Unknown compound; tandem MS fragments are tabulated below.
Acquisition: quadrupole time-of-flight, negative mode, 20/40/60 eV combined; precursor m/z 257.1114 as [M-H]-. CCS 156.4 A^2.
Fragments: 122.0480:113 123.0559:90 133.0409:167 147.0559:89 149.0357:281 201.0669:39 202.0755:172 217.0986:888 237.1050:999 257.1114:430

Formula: C12H16F2N2O2
Smiles: Cc1ccc(NC(=O)C(C)(C)CC(F)F)c(O)n1
